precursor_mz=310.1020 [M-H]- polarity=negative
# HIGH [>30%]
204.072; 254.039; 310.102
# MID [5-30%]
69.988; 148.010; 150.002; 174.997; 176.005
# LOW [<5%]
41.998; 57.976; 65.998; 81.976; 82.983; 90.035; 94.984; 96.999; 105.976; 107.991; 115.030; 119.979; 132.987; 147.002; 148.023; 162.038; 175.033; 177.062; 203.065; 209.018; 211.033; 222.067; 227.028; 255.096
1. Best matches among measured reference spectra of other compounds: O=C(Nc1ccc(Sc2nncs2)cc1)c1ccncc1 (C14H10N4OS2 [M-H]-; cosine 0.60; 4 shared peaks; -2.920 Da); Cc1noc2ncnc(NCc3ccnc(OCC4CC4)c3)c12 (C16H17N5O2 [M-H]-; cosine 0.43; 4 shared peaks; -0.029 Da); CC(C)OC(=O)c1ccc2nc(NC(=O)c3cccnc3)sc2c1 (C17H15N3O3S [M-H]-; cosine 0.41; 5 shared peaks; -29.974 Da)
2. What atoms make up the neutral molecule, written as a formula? C17H17N3OS
3. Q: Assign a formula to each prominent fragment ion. 254.039 C13H8N3OS-; 204.072 C11H12N2S-; 176.005 C8H4N2OS-
4. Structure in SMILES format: CCC1CCc2c(sc(NC(=O)c3ccncc3)c2C#N)C1
5. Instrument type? Orbitrap ID-X, MSn scans merged into one pseudo-MS2
6. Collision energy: stepped or merged NCE 20/40/60
